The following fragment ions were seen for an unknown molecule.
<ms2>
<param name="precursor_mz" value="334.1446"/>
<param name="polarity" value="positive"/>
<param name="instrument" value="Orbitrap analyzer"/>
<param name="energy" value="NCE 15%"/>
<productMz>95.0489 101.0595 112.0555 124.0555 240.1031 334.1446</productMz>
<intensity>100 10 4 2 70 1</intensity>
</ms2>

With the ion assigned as [M+H]+, the free molecule has mass 334.1446 - 1.0073 = 333.1373.
Accurate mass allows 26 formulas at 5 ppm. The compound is C18H20FNO4 (-0.9 ppm, 9 rings plus double bonds).
Fragment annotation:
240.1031 C12H15FNO3+, loss of C6H6O
112.0555 C6H7FN+, loss of C12H14O4
101.0595 C5H9O2+, loss of C13H12FNO2
95.0489 C6H7O+, loss of C12H14FNO3
Proposed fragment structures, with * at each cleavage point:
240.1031 *N(C(=O)C1OCCOC1C)c1ccc(F)cc1
112.0555 *N(*)c1ccc(F)cc1
101.0595 *C1OCCOC1C
95.0489 *Cc1ccc(C)o1
So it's Cc1ccc(CN(C(=O)C2OCCOC2C)c2ccc(F)cc2)o1, which fits C18H20FNO4.
Closely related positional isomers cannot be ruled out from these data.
